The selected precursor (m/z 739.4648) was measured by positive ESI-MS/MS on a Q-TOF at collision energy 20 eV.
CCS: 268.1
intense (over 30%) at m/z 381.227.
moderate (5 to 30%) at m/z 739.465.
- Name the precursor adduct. [2M+Na]+
- Elemental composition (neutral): C20H30N4O2
